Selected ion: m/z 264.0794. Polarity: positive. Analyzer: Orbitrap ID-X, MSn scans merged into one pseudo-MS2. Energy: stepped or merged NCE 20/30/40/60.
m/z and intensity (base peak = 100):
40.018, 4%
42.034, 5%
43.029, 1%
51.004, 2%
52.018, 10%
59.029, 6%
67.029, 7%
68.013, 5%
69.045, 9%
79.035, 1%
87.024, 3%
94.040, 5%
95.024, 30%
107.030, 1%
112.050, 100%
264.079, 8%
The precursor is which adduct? [M+H]+. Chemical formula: C9H11F2N3O4. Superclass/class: Nucleosides, nucleotides, and analogues > Pyrimidine nucleosides > Pyrimidine 2-deoxyribonucleosides. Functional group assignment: alcohol; pyrimidine. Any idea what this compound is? gemcitabine. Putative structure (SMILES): FC1(F)C(O)C(CO)OC1n1ccc(N)nc1=O. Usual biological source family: Trichocomaceae.
